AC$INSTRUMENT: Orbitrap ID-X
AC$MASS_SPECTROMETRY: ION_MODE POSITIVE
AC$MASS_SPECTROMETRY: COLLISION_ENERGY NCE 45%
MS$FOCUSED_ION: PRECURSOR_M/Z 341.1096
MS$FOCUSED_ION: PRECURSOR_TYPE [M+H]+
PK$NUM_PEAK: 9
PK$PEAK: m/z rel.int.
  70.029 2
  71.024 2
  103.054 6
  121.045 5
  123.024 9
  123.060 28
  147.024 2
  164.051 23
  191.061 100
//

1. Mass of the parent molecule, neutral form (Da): 340.1023
2. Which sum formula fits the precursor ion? C19H15F2N2O2+
3. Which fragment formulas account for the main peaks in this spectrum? 191.061 C10H8FN2O+, 123.060 C8H8F+, 123.024 C7H4FO+, 121.045 C8H6F+, 103.054 C8H7+
4. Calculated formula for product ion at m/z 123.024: C7H4FO+
5. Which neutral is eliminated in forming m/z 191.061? C9H7FO
6. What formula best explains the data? C19H14F2N2O2
7. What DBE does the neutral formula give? 13
8. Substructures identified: ketone; benzene ring; pyrimidine; aryl fluoride
9. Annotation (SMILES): c1(F)ccc(C(=O)C(C)n2cnc(-c3ccc(F)cc3)cc2=O)cc1
